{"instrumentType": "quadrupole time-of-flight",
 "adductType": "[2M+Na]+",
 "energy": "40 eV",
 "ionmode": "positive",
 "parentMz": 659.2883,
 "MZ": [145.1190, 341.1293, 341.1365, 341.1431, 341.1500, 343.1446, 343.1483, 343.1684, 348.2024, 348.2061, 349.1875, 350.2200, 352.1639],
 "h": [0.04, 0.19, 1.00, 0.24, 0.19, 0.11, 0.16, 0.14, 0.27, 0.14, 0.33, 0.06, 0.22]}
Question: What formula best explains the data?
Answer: C16H19FN4O2
